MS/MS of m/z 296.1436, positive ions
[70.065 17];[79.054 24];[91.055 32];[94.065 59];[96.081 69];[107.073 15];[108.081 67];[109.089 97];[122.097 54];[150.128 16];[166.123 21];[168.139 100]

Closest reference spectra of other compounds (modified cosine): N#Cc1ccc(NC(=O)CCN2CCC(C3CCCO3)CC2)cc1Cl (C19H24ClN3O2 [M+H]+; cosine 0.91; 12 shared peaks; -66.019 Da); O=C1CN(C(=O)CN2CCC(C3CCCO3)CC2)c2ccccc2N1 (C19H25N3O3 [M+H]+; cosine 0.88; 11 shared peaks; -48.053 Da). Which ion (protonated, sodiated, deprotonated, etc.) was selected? [M+H]+. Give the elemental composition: C14H21N3O2S. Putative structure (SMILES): O=C(CN1CCC(C2CCCO2)CC1)Nc1nccs1. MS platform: Bruker timsTOF Pro 2. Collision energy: 60 eV. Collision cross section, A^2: 169.2.
